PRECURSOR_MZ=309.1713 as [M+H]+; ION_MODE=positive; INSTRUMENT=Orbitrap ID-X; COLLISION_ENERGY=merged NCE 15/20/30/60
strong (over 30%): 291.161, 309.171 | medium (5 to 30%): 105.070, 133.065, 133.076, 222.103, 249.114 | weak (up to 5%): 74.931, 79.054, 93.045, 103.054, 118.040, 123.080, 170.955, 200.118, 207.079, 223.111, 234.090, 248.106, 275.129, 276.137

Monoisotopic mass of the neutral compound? 308.1637
Assign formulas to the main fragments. 291.161 C18H19N4+, 133.065 C9H9O+, 105.070 C8H9+
Can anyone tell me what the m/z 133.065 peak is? C9H9O+
Candidate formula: C18H20N4O
Proposed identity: 3,4-DIMETHYL-N-[2-(PROPAN-2-YL)-[1,2,4]TRIAZOLO[1,5-A]PYRIDIN-8-YL]BENZAMIDE
Report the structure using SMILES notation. Cc1ccc(C(=O)Nc2cccn3nc(C(C)C)nc23)cc1C
